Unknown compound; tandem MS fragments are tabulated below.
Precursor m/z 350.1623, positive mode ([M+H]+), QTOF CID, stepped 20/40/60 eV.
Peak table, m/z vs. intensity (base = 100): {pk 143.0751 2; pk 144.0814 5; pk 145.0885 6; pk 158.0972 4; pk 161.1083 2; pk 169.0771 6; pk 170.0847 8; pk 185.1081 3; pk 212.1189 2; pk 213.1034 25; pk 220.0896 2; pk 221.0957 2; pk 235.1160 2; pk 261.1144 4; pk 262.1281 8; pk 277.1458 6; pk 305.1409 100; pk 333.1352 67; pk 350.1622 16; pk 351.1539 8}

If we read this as [M+H]+, the neutral should be 350.1623 - 1.0073 = 349.1550 Da.
Tolerance 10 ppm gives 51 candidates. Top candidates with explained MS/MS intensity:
C16H20FN5O3 0.0 ppm, 91%
C10H21FN9O2P +3.0 ppm, 92%
C19H19N5O2 +3.3 ppm, 92%
Tie-break: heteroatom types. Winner C19H19N5O2 (+3.3 ppm, RDBE 13); runner-up C10H21FN9O2P needs more element kinds.
Sub-formulas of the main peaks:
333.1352 C19H17N4O2+, loss of ammonia (H3N)
305.1409 C18H17N4O+, loss of formamide (or NH3 + CO) (CH3NO)
277.1458 C17H17N4+, loss of C2H3NO2
261.1144 C16H13N4+, loss of C3H7NO2
213.1034 C13H13N2O+, loss of C6H7N3O
170.0847 C11H10N2+, loss of C8H10N3O2
169.0771 C11H9N2+, loss of C8H11N3O2
Pretty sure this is N(C(=O)c1cc(C)n(-c2cc(C)cc(C)c2)n1)c1ccc(C(N)=O)nc1 - formula checks out as C19H19N5O2.
